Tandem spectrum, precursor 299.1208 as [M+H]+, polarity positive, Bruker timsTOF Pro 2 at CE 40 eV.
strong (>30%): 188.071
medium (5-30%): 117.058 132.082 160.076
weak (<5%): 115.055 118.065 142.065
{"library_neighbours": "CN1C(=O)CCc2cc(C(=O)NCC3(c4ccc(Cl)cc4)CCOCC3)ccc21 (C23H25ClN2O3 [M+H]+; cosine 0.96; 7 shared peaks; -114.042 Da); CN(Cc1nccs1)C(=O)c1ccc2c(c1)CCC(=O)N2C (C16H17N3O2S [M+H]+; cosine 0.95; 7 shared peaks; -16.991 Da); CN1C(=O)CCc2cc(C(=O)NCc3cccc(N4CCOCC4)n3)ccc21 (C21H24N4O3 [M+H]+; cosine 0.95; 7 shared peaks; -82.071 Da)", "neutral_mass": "298.1129", "candidate_formulas": "C14H16F2N2O3 (+2.1 ppm), C12H16ClFN6 (+8.8 ppm), C11H20F2N2O3S (-9.2 ppm); 37 CHNOPSFCl formulas within 10 ppm", "formula": "C14H16F2N2O3", "smiles": "CN1C(=O)CCc2cc(C(=O)NCC(O)C(F)F)ccc21", "name": "N-(3,3-difluoro-2-hydroxypropyl)-1-methyl-2-oxo-1,2,3,4-tetrahydroquinoline-6-carboxamide"}
